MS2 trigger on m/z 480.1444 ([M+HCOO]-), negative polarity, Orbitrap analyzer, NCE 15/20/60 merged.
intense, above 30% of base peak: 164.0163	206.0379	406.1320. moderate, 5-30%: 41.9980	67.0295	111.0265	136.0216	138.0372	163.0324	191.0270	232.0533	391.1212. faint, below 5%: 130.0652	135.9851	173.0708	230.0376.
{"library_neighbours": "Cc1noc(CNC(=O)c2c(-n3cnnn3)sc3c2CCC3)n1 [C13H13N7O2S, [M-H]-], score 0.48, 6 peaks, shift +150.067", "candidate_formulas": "C12H29N5O8S2 (+1.0 ppm), C13H22FN9O5S (+3.1 ppm), C21H21N7O2S (-3.6 ppm); 96 CHNOPSFCl formulas within 5 ppm", "formula": "C21H21N7O2S", "fragments": "138.0372 C7H8NS-; 136.0216 C7H6NS-; 67.0295 C3H3N2-", "diagnostic_ions": "41.9980 = cyanate", "rdbe": "15", "groups": "amide; benzene ring; indole; thiophene", "smiles": "Cn1c(C(=O)NCCNC(=O)c2c(-n3cnnn3)sc3c2CCC3)cc2ccccc21"}
